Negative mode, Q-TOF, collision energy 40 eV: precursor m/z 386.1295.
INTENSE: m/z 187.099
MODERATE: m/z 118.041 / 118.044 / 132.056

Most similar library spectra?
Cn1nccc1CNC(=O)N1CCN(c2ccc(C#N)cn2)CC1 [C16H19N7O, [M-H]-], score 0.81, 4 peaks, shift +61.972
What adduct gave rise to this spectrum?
[M+HCOO]-
Determine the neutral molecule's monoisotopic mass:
341.1310
Proposed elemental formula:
C17H19N5OS
Exercise: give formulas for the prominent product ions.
187.099 C10H11N4-; 132.056 C7H6N3-; 118.041 C6H4N3-
Structure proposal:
Cc1ccsc1CNC(=O)N1CCN(c2cc(C#N)ccn2)CC1
Putative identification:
4-(4-cyanopyridin-2-yl)-N-[(3-methylthiophen-2-yl)methyl]piperazine-1-carboxamide
